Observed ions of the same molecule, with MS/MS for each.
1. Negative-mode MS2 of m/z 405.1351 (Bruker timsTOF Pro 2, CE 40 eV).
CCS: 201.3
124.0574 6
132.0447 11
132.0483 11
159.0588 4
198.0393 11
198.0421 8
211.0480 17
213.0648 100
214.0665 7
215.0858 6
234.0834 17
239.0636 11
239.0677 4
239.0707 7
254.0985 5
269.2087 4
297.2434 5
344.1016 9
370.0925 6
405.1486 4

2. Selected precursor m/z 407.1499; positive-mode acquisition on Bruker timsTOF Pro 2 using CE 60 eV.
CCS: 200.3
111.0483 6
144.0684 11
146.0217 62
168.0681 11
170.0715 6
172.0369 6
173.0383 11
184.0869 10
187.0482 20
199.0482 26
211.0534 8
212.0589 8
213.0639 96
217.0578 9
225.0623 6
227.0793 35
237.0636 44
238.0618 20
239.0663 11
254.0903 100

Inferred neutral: 406.1424 from 405.1351 as [M-H]-; 406.1426 from 407.1499 as [M+H]+
Formula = C20H18F4N4O
Fragments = from the [M+H]+ precursor, 254.0903 C12H11F3N3+, 237.0636 C12H8F3N2+, 184.0869 C11H10N3+, 168.0681 C11H8N2+, 146.0217 C6H3F3N+
Smiles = Cc1ccc(NC(=O)Cc2c(C)nn(-c3ccc(C(F)(F)F)cn3)c2C)c(F)c1
